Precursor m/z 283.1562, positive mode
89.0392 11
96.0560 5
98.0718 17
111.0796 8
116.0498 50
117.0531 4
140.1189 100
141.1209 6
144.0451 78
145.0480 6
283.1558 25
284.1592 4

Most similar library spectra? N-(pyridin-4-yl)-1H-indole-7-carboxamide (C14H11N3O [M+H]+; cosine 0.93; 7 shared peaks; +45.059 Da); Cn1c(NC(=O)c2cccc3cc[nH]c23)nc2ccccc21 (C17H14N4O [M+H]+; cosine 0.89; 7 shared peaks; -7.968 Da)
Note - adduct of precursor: [M+H]+
Molecular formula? C16H18N4O
What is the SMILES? CCCc1cc(NC(=O)c2cccc3cc[nH]c23)n(C)n1
Which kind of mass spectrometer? Bruker timsTOF Pro 2
CE: 20/40/60 eV combined
CCS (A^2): 174.4
